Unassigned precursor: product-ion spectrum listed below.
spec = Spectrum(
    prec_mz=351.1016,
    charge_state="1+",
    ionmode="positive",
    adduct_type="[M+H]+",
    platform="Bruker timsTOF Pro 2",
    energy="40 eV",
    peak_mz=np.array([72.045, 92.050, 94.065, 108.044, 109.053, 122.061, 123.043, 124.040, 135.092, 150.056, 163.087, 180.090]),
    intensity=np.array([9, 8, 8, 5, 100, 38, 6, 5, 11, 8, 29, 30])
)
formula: C16H18N2O5S
groups: amide; phenol; aniline nitrogen; sulfonamide; benzene ring
smiles: CNC(=O)COc1cccc(NS(=O)(=O)c2cc(C)ccc2O)c1
